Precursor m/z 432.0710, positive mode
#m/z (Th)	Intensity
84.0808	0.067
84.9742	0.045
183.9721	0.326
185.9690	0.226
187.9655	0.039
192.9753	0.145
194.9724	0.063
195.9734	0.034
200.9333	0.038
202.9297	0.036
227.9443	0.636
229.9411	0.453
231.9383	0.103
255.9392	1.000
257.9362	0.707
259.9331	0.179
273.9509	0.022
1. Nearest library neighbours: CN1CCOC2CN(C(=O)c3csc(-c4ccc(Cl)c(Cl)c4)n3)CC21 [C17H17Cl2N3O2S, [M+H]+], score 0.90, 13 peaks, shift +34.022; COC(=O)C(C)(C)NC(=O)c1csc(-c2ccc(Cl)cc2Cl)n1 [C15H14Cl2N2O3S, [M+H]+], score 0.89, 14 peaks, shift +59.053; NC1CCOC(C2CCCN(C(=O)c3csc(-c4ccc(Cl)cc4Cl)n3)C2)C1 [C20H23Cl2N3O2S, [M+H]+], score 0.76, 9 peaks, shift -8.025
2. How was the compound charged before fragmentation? [M+H]+
3. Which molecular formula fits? C21H19Cl2N3OS
4. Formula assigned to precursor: C21H20Cl2N3OS+
5. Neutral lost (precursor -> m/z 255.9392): C11H16N2
6. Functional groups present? amide; aniline nitrogen; benzene ring; piperidine; thiazole; aryl chloride
7. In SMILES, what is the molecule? O=C(c1csc(-c2ccc(Cl)c(Cl)c2)n1)N1CCC(Nc2ccccc2)CC1
8. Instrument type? Bruker timsTOF Pro 2
9. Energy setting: 60 eV
10. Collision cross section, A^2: 194.3
